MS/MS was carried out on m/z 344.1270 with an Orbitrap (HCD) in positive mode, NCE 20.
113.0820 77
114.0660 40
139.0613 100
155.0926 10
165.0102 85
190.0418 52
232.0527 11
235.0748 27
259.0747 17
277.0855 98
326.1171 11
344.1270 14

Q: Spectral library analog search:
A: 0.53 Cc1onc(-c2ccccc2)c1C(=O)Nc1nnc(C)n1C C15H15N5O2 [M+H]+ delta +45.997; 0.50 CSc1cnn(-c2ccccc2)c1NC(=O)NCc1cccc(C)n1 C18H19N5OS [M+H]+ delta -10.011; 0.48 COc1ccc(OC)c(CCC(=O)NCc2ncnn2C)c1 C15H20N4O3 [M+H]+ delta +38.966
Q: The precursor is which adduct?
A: [M+H]+
Q: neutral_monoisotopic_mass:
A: 343.1200
Q: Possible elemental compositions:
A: C16H18N5O2P (-0.3 ppm), C17H18ClN5O (-0.8 ppm), C9H20Cl2FN9 (-1.6 ppm); 33 CHNOPSFCl formulas within 5 ppm
Q: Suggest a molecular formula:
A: C17H18ClN5O
Q: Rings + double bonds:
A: 11
Q: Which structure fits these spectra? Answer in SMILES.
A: Cn1cnc(CNC(=O)CC(c2ccc(Cl)cc2)n2cccc2)n1
Q: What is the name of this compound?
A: 3-(4-chlorophenyl)-N-[(1-methyl-1H-1,2,4-triazol-3-yl)methyl]-3-(1H-pyrrol-1-yl)propanamide
